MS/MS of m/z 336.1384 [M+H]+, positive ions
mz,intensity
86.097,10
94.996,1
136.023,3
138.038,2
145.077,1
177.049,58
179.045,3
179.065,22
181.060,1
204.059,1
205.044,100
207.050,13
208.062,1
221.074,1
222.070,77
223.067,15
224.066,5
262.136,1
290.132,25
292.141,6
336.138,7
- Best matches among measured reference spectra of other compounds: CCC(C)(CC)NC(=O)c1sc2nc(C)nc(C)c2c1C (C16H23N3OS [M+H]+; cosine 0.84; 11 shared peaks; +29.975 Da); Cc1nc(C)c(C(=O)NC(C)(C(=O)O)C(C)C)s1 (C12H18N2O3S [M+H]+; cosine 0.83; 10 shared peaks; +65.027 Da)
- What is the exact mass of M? 335.1304
- Anyone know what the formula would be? C16H21N3O3S
- Which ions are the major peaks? 290.132 C15H20N3OS+, 222.070 C10H12N3OS+, 205.044 C10H9N2OS+, 179.065 C9H11N2S+, 177.049 C9H9N2S+
- Can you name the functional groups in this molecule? carboxylic acid; amide; thiophene; pyrimidine
- Resolved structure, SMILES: c1(C)nc(C)nc2sc(C(=O)NC(C)(CCC)C(=O)O)c(C)c12
- Which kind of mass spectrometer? Bruker timsTOF Pro 2
- Collision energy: 40 eV
- CCS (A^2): 183.6
